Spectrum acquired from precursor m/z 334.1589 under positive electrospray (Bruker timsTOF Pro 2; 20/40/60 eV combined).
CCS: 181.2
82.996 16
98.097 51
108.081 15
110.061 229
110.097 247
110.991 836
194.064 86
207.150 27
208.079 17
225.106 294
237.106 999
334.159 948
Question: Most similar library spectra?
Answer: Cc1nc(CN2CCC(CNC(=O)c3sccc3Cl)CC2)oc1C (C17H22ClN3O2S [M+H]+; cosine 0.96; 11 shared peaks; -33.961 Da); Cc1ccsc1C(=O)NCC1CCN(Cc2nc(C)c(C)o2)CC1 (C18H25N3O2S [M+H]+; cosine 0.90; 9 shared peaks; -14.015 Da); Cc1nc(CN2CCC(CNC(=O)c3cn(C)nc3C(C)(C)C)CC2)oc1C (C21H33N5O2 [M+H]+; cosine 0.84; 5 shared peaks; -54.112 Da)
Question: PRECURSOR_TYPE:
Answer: [M+H]+
Question: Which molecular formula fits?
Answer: C17H23N3O2S
Question: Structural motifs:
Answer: amide; tertiary amine; piperidine; thiophene
Question: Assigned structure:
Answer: Cc1nc(CN2CCC(CNC(=O)c3cccs3)CC2)oc1C
